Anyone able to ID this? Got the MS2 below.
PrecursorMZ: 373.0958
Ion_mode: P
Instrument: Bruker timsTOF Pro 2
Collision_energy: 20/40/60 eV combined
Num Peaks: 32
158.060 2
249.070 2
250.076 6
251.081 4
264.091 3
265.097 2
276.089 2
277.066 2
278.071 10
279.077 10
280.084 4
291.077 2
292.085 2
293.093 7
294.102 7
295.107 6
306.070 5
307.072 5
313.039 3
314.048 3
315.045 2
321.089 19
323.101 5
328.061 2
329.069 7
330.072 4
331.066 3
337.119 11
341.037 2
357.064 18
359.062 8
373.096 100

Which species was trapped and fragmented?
[M+H]+
Loss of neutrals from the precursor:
ClH (hydrogen chloride) to 337.119
Composition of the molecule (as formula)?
C19H17ClN2O4
SMILES:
O(C)c1cc2nc(C(Cl)=Cc3cccc(OC)c3)[nH]c(=O)c2cc1OC
